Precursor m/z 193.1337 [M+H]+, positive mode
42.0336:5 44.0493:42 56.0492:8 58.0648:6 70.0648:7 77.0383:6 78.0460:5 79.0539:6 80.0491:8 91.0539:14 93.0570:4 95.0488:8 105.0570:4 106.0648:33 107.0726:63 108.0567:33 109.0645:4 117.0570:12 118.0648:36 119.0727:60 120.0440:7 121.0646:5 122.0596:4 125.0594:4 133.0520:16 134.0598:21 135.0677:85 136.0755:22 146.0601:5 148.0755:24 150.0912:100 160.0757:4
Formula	C11H16N2O
Precursor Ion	C11H17N2O+
Fragments	150.0912 C9H12NO+; 135.0677 C8H9NO+; 107.0726 C7H9N+
Smiles	COc1cccc(N2CCNCC2)c1
Name	1-(3-Methoxyphenyl)piperazine
Instrument	Orbitrap ID-X
Collision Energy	NCE 60
